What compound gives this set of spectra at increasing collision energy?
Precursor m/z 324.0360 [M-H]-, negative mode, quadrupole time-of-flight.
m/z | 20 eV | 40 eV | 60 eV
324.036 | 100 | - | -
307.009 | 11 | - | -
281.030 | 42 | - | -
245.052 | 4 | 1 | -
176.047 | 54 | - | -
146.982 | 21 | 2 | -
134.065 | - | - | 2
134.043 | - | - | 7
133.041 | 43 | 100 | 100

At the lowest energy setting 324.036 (C14H9ClF2N3O2-) is the base peak; at the highest, 133.041 (C7H5N2O-) is.
Assign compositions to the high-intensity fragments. 307.009 C14H6ClF2N2O2-, 281.030 C13H8ClF2N2O-, 176.047 C8H6N3O2-, 146.982 C6H2ClF2-, 133.041 C7H5N2O-. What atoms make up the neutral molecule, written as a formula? C14H10ClF2N3O2. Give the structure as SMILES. O=C(N)Nc1cccc(NC(=O)c2cc(F)c(F)cc2Cl)c1.
